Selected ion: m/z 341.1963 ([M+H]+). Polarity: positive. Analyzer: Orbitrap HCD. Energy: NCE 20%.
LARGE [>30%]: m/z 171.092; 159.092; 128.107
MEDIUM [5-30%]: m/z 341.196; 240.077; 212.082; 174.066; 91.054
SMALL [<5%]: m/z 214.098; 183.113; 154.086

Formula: C19H24N4O2. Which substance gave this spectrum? N-[(1-benzyl-1H-pyrazol-4-yl)methyl]-5-oxa-8-azaspiro[2.6]nonane-8-carboxamide. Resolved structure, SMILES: O=C(NCc1cnn(Cc2ccccc2)c1)N1CCOCC2(CC2)C1.
